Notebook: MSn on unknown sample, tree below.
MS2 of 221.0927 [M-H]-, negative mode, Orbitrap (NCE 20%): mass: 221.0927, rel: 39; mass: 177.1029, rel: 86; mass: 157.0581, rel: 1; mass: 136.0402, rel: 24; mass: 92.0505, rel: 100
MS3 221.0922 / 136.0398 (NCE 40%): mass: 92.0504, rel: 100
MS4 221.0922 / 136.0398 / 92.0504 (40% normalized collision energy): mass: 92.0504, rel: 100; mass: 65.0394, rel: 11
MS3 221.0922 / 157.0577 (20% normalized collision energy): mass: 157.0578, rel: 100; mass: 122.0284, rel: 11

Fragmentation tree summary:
C11H13N2O3-, minus C4H7NO gives C7H6NO2-, minus CO2 gives C6H6N-
- Which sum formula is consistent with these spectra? C11H14N2O3
- Write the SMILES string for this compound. CC(C)NC(=O)Nc1ccc(C(=O)O)cc1
